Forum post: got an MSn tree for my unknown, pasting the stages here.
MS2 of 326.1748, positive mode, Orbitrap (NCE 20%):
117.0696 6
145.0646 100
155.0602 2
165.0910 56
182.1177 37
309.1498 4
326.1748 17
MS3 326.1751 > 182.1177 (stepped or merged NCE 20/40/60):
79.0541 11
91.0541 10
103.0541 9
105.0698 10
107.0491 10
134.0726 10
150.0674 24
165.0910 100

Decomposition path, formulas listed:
C20H24NO3+ -(C10H8O)-> C10H16NO2+
Q: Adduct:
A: [M+H]+
Q: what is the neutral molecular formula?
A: C20H23NO3
Q: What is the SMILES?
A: COc1ccc(CCNC(=O)C2CC2c2ccccc2)cc1OC
